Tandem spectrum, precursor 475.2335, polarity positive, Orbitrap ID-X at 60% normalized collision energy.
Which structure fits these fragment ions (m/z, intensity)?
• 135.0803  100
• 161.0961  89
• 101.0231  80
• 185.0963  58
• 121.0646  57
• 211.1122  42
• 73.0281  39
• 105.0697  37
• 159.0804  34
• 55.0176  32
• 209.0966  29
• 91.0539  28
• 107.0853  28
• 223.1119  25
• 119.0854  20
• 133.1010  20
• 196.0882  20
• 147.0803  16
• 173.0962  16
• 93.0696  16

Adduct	[M+H]+
Formula	C26H34O8
Class	Lipids and lipid-like molecules > Steroids and steroid derivatives > Pregnane steroids
Smiles	C1(O)CC2(C)C(CCC2(O)C(=O)COC(=O)CCC(=O)O)C2CC(C)C3=CC(=O)C=CC3(C)C12
Name	Methylprednisolone hemisuccinate
